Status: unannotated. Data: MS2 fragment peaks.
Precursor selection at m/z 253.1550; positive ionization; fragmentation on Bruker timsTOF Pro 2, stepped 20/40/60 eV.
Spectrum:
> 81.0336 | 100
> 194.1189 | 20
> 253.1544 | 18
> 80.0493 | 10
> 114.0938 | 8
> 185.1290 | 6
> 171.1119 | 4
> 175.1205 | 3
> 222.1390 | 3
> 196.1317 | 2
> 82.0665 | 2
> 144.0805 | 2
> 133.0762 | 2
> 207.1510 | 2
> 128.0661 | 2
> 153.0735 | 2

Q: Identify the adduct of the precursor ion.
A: [M+H]+
Q: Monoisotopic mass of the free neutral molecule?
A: 252.1474
Q: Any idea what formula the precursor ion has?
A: C13H21N2O3+
Q: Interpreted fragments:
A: 194.1189 C11H16NO2+, 185.1290 C9H17N2O2+, 171.1119 C8H15N2O2+, 81.0336 C5H5O+, 80.0493 C5H6N+
Q: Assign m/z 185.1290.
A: C9H17N2O2+
Q: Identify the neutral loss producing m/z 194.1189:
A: C2H5NO
Q: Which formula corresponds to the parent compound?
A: C13H20N2O3
Q: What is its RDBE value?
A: 5
Q: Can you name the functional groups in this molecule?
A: amide, methoxy, tertiary amine, pyrrolidine, furan
Q: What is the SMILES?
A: CNC(=O)C1(COC)CCCN1Cc1ccco1
